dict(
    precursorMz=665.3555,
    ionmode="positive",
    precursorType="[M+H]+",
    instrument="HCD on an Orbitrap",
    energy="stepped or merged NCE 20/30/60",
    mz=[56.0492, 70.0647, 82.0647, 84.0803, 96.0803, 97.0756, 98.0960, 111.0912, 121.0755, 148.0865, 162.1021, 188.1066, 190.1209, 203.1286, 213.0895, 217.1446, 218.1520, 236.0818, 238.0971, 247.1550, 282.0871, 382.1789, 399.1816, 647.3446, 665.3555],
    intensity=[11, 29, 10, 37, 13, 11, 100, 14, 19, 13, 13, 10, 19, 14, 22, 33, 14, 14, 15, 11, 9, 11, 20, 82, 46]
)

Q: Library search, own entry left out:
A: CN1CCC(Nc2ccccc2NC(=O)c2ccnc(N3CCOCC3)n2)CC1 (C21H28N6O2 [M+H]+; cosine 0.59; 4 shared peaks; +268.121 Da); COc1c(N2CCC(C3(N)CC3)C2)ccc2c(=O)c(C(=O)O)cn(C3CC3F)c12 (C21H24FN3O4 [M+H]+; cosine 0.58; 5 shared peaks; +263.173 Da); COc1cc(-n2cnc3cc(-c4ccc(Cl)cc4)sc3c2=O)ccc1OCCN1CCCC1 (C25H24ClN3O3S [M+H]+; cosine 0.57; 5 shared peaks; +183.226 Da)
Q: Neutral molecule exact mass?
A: 664.3486
Q: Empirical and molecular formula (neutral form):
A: C37H44N8O4
Q: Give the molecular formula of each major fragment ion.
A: 647.3446 C37H43N8O3+, 399.1816 C24H23N4O2+, 217.1446 C12H17N4+, 190.1209 C10H14N4+, 121.0755 C7H9N2+, 98.0960 C6H12N+, 84.0803 C5H10N+, 70.0647 C4H8N+
Q: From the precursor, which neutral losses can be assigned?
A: H2O (water) to 647.3446
Q: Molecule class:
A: Piperazines
Q: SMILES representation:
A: CC1CN(C2COC2)CCN1c1ccc(Nc2cc(-c3ccnc(N4CCn5c(cc6c5CC(C)(C)C6)C4=O)c3CO)cn(C)c2=O)nc1
Q: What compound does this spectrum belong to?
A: Fenebrutinib
